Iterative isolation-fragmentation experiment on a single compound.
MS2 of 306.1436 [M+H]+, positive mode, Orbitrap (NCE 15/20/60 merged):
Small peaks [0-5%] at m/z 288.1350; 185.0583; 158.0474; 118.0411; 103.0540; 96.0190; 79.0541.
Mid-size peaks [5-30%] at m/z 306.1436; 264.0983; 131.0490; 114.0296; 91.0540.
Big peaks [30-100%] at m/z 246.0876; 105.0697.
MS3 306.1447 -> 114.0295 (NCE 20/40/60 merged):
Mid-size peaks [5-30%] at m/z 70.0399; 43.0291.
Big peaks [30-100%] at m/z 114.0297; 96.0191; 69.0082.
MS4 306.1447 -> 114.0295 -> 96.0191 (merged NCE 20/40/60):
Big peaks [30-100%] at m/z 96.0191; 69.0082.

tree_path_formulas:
C15H20N3O4+ -(C12H16O2)-> C3H4N3O2+ -(H2O)-> C3H2N3O+
What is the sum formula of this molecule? C15H19N3O4
What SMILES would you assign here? COc1ccccc1C(O)Cn1cnc(C(=O)OC(C)C)n1
